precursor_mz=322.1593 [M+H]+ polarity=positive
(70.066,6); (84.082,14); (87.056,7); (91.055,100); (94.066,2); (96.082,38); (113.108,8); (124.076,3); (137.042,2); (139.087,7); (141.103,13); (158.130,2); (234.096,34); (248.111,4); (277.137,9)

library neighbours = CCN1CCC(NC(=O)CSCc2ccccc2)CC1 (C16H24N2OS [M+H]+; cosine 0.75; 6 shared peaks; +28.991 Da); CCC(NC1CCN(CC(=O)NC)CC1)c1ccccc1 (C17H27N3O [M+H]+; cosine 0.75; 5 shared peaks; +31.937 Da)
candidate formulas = C14H17F2N7 (+2.1 ppm), C16H23N3O2S (+2.9 ppm), C13H21F2N3O4 (+6.3 ppm); 34 CHNOPSFCl formulas within 10 ppm
formula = C16H23N3O2S
diagnostic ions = 91.055 = benzyl/tropylium, 84.082 = tetrahydropyridinium (piperidine type)
smiles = NC(=O)CN1CCC(NC(=O)CSCc2ccccc2)CC1
name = 2-(benzylsulfanyl)-N-[1-(carbamoylmethyl)piperidin-4-yl]acetamide
instrument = Bruker timsTOF Pro 2
collision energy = 40 eV
